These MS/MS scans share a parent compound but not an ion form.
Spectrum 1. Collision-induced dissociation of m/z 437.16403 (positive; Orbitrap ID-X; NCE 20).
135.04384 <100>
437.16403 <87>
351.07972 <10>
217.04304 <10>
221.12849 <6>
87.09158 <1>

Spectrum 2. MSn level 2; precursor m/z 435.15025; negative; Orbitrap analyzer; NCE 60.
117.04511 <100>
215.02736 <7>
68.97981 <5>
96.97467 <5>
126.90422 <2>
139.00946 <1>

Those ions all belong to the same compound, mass 436.1568 from 437.16403 as [M+H]+, 436.1575 from 435.15025 as [M-H]-.
formula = C23H24N4O3S
fragments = from the [M+H]+ precursor, 221.12849 C12H17N2O2+; 217.04304 C11H9N2OS+; 135.04384 C8H7O2+
smiles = O=C(Cc1csc(Nc2ccccc2)n1)N1CCN(Cc2ccc3c(c2)OCO3)CC1
